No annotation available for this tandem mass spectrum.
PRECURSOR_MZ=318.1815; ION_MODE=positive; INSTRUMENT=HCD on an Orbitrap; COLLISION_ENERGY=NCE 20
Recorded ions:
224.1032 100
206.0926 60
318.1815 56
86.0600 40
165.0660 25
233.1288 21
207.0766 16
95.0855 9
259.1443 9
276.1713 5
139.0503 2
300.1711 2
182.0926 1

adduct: [M+H]+
neutral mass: 317.1739
precursor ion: C17H24N3O3+
fragments: 224.1032 C10H14N3O3+; 206.0926 C10H12N3O2+; 86.0600 C4H8NO+
formula: C17H23N3O3
rdbe: 8
groups: carboxylic acid; amide; aniline nitrogen; pyridine; piperazine
smiles: CC(=O)N1CCN(c2cccc(C(=O)O)n2)CC12CCCCC2
